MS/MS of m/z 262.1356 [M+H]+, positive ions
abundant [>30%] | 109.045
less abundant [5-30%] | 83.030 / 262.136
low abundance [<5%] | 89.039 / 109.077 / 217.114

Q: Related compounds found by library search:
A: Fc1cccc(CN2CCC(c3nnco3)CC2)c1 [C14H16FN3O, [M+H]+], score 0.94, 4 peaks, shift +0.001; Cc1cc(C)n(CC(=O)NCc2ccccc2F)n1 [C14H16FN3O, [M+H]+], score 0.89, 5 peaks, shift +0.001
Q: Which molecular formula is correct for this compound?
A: C14H16FN3O
Q: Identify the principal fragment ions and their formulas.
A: 109.045 C7H6F+
Q: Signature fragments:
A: 109.045 = fluorobenzyl
Q: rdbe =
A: 8
Q: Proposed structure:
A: Cc1cc(C)n(CC(=O)NCc2ccc(F)cc2)n1
Q: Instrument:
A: Bruker timsTOF Pro 2
Q: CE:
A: stepped 20/40/60 eV
Q: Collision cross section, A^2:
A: 164.0
